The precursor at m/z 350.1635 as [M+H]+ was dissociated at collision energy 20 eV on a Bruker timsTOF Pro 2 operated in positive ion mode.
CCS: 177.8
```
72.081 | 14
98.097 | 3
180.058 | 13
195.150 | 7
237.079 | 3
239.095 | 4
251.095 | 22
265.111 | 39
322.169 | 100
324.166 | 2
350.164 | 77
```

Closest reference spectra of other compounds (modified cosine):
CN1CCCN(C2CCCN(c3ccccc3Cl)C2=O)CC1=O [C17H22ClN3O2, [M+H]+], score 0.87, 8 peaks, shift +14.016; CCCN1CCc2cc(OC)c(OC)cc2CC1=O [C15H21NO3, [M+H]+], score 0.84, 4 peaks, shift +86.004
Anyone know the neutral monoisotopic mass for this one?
349.1557
Elemental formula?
C18H24ClN3O2
Please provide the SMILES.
CCN1CCCN(C2CCCN(c3ccccc3Cl)C2=O)CC1=O
